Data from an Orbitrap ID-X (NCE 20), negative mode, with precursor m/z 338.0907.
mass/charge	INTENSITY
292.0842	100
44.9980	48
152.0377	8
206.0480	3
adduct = [M+HCOO]-
candidate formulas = C12H12FN5O3 (+0.3 ppm), C8H16F4N3O2P (+3.0 ppm), C9H13F2N5O4 (-3.6 ppm); 19 CHNOPSFCl formulas within 5 ppm
formula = C12H12FN5O3
fragments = 292.0842 C12H11FN5O3-; 152.0377 C5H3FN5-
neutral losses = CH2O2 (formic acid from the adduct) to 292.0842
smiles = C#CC1(CO)OC(n2cnc3c(N)nc(F)nc32)CC1O
name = Islatravir
